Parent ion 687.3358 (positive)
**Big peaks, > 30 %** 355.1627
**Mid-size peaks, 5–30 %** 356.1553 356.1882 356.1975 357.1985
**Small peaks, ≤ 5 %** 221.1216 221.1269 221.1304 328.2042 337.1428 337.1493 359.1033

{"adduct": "[2M+Na]+", "formula": "C18H24N2O4", "precursor_ion": "C36H48N4NaO8+", "smiles": "Oc1ccccc1CC(=O)N1CCC(C(=O)N2CCOCC2)CC1", "instrument": "Bruker timsTOF Pro 2", "collision_energy": "40 eV", "ccs": "250.9"}
